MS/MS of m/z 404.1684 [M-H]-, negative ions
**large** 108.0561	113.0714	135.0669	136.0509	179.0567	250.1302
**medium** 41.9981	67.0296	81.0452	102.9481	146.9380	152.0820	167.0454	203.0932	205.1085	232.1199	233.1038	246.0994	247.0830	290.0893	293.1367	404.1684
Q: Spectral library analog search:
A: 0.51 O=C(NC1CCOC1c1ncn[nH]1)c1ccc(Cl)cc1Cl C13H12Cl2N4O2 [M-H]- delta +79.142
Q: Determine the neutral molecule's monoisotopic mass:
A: 405.1761
Q: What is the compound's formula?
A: C17H23N7O5
Q: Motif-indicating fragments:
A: 41.9981 = cyanate
Q: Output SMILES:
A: CN1C(=O)CC(C(=O)NC(Cc2cnc[nH]2)C(=O)N2CCCC2C(N)=O)NC1=O
Q: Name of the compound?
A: Taltirelin
Q: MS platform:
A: Orbitrap ID-X
Q: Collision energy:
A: stepped or merged NCE 20/30/60
